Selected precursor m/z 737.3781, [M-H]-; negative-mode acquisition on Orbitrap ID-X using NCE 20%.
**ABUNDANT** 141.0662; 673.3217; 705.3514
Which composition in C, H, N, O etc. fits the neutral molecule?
C40H50N8O6
What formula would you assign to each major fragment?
705.3514 C39H45N8O5-
Enter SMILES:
COC(=O)NC(C(=O)N1CCCC1c1ncc(-c2ccc(-c3ccc(-c4cnc(C5CCCN5C(=O)C(NC(=O)OC)C(C)C)[nH]4)cc3)cc2)[nH]1)C(C)C
Library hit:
Daclatasvir
